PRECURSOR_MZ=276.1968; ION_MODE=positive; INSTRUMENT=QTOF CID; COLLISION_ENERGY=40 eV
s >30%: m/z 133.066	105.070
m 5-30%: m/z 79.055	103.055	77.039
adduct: [M+H]+
formula: C17H25NO2
name: 1-(2,6-dimethylbenzoyl)-4-propylpiperidin-4-ol
smiles: CCCC1(O)CCN(C(=O)c2c(C)cccc2C)CC1
